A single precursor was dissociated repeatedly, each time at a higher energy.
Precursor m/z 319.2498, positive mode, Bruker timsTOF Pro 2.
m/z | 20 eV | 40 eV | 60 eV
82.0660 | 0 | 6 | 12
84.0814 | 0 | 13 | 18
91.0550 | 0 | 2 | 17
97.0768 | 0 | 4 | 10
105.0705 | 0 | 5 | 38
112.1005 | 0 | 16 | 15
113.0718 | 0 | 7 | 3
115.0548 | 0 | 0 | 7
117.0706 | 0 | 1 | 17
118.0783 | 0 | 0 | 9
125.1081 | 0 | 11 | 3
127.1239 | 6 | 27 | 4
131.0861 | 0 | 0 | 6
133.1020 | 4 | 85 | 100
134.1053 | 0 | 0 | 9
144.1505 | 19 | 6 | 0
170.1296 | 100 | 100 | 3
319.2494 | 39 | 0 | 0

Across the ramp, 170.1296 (C8H16N3O+) is the base peak at the low end and 133.1020 (C10H13+) at the high end.
adduct	[M+H]+
fragments	170.1296 C8H16N3O+; 144.1505 C7H18N3+; 133.1020 C10H13+; 127.1239 C7H15N2+; 125.1081 C7H13N2+; 117.0706 C9H9+; 112.1005 C6H12N2+; 105.0705 C8H9+
formula	C18H30N4O
smiles	Cc1cc(C)c(CNC(=O)NCC2CN(C)CCN2C)c(C)c1
